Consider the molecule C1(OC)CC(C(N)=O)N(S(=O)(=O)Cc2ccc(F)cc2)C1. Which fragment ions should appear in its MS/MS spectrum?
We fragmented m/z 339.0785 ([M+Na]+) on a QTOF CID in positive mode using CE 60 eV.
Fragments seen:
83.0280 (64)
91.0562 (59)
109.0450 (1000) C7H6F+
114.0516 (26)
123.0946 (32)
134.0704 (34)
249.9876 (36)
CCS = 169.7
